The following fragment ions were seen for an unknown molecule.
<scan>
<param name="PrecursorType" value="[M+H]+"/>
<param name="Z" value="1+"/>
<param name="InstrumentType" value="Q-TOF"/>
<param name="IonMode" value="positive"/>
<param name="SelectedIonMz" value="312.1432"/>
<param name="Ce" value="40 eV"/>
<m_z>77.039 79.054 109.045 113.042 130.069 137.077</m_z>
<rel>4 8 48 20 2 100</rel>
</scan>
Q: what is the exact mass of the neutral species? 311.1355
Precursor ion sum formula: C16H23FNO2S+
Ion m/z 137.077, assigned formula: C9H10F+
For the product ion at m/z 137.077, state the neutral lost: C7H13NO2S
Any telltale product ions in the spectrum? 109.045 = fluorobenzyl; 77.039 = phenyl
Q: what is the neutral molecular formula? C16H22FNO2S
Sum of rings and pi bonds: 6
Name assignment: 2-(4-fluorophenyl)-N-[(4-hydroxythian-4-yl)methyl]-2-methylpropanamide
Predicted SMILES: CC(C)(C(=O)NCC1(O)CCSCC1)c1ccc(F)cc1
